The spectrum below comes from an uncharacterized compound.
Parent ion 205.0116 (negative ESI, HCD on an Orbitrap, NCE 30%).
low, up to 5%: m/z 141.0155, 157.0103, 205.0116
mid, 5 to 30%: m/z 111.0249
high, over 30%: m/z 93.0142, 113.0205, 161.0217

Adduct [M-H]- -> M = 205.0116 + 1.0073 = 206.0189 Da
5 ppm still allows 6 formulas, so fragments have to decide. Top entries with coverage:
C6H2N6O3 +0.2 ppm, 17%
C8H5F3O3 -1.0 ppm, 100%
C6H10N2O2S2 +2.5 ppm, 73%
C11H4F2O2 +4.6 ppm, 73%
C8H5F3O3 was retained as the molecular formula: -1.0 ppm, RDBE 5, best fragment agreement.
Assigned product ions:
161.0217 C7H4F3O-, loss of carbon dioxide (CO2)
113.0205 C6H3F2-, loss of C2HFO3
111.0249 C6H4FO-, loss of C2F2O2
93.0142 C6H2F-, loss of C2H2F2O3
Substructures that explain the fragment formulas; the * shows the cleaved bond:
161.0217 *c1cc(F)cc(OC(F)F)c1
111.0249 *Oc1cc(*)cc(F)c1
93.0142 *c1cc(*)cc(F)c1
The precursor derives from 3-(difluoromethoxy)-5-fluorobenzoic acid (C8H5F3O3), SMILES O=C(O)c1cc(F)cc(OC(F)F)c1.
